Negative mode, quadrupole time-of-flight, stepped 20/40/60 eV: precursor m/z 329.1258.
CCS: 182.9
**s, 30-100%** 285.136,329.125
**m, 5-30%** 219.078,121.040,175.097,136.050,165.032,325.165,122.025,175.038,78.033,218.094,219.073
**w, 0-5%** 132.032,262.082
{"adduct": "[M-H]-", "formula": "C16H18N4O4", "precursor_ion": "C16H17N4O4-", "fragments": "285.136 C15H17N4O2-; 165.032 C7H5N2O3-; 122.025 C6H4NO2-; 121.040 C6H5N2O-; 78.033 C5H4N-", "groups": "carboxylic acid; amide; pyridine", "smiles": "CCc1n[nH]c(=O)c(CNC(=O)c2cccc(C(=O)O)n2)c1CC"}
